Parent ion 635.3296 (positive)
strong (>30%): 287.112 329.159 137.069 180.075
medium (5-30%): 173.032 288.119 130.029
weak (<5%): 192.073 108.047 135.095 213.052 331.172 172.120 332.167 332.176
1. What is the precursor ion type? [2M+Na]+
2. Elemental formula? C15H22N4O3
3. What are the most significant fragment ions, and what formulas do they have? 329.159 C15H22N4NaO3+; 287.112 C12H16N4NaO3+; 137.069 C5H10N2NaO+
4. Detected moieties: amide, urea, pyridine, pyrrolidine
5. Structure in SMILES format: CC(C)Oc1ncccc1CNC(=O)N1CCC(C(N)=O)C1
6. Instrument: Bruker timsTOF Pro 2
7. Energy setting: 60 eV
8. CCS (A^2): 242.9
